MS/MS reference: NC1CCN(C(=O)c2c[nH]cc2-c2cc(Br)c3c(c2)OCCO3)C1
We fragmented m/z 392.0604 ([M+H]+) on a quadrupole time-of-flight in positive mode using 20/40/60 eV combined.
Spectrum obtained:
abundant (above 30% of base peak): 143.0372,171.0323,227.0586,305.9763 | less abundant (5-30%): 87.0918,199.0269,392.0613
